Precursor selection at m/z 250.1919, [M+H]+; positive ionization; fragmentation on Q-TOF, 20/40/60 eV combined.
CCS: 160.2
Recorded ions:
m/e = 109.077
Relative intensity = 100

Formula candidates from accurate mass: C14H23N3O (+2.1 ppm), C11H24FN3O2 (-2.5 ppm), C12H28NO2P (-4.6 ppm), C13H28ClNO (-5.3 ppm), C7H20FN9 (+8.2 ppm)
Top-ranked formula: C14H23N3O
Q: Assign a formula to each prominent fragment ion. 109.077 C6H9N2+
Which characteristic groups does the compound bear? secondary amine; pyrazole
Putative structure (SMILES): Cc1c(CNC2CCCC23CCCO3)cnn1C
